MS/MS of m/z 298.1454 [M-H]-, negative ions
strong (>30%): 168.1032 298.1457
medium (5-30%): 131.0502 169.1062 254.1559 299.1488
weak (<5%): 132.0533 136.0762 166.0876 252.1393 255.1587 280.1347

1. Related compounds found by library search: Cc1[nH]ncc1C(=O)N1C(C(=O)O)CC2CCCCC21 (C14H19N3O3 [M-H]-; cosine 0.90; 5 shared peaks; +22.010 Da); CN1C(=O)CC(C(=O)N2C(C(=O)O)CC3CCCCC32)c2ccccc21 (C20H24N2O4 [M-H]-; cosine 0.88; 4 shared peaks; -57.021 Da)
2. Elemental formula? C18H21NO3
3. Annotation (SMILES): O=C(O)C1CC2CCCCC2N1C(=O)C1Cc2ccccc21
4. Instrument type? Bruker timsTOF Pro 2
5. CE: 20 eV
6. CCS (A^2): 176.4
